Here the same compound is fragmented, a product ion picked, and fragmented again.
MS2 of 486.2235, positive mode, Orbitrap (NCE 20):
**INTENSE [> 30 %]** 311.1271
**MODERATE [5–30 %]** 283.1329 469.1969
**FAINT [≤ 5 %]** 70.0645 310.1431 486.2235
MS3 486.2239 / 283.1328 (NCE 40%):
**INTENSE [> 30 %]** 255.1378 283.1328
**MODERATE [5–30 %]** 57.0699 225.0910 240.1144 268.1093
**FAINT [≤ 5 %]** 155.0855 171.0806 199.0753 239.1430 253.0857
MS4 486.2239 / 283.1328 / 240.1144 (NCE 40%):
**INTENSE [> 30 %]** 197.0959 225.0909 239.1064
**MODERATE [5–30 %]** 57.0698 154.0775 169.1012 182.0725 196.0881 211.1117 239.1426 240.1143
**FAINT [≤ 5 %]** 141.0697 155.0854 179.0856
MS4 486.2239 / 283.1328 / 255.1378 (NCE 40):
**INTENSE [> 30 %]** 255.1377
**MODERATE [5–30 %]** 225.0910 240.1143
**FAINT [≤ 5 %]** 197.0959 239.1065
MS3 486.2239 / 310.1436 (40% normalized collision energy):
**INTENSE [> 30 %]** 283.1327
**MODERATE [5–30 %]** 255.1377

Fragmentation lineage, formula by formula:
C25H32N3O7+, minus C7H13N3O4 gives C18H19O3+, minus C2H3O gives C16H16O2+
C25H32N3O7+, minus C7H13N3O4 gives C18H19O3+, minus CO gives C17H19O2+
C25H32N3O7+, minus C6H12N2O4 gives C19H20NO3+
Ion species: [M+H]+. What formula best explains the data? C25H31N3O7. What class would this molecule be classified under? Coumarins and derivatives. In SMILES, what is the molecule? Cc1c(CC(=O)NC(CCCNC(N)=O)C(=O)O)c(=O)oc2c(C)c3occ(C(C)(C)C)c3cc12. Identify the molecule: EiM07-29236.
